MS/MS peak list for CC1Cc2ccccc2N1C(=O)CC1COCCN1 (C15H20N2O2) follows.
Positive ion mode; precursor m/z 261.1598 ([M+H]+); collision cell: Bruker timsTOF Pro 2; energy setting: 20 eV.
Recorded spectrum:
# MZ	Int. (%)	annotation
176.1077	100	C11H14NO+
261.1604	44	C15H21N2O2+
86.0610	35	C4H8NO+
134.0973	16	C9H12N+
